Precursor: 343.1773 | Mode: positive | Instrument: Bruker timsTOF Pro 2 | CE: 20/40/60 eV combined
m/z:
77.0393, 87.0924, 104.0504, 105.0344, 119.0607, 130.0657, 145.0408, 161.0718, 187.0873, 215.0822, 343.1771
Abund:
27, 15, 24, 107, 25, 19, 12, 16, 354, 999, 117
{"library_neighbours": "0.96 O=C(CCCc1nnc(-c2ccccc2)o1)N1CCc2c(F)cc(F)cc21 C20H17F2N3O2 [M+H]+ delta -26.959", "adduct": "[M+H]+", "neutral_mass": "342.1692", "formula": "C18H22N4O3", "fragments": "215.0822 C12H11N2O2+; 187.0873 C11H11N2O+", "diagnostic_ions": "77.0393 = phenyl", "smiles": "C(CC(=O)N1CCN(C(C)=O)CC1)Cc1nnc(-c2ccccc2)o1", "name": "1-(4-acetylpiperazin-1-yl)-4-(5-phenyl-1,3,4-oxadiazol-2-yl)butan-1-one"}
